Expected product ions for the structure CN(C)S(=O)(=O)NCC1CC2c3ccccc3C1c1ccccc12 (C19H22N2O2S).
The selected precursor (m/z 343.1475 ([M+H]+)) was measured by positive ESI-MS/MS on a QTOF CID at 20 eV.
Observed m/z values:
# large (>30%)
219.1173 / 343.1486
# medium (5-30%)
91.0547 / 178.0785 / 234.1286
# small (<5%)
191.0860
